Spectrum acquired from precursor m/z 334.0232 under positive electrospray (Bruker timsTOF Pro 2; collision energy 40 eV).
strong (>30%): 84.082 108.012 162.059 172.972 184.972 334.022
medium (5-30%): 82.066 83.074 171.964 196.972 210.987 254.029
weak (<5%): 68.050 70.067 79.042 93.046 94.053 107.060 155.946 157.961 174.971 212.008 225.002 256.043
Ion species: [M+H]+. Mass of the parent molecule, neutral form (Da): 333.0147. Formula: C11H16BrN3O2S. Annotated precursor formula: C11H17BrN3O2S+. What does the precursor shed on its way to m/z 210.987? C3H9NO2S. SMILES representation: CS(=O)(=O)N1CCCC1CNc1ncccc1Br.
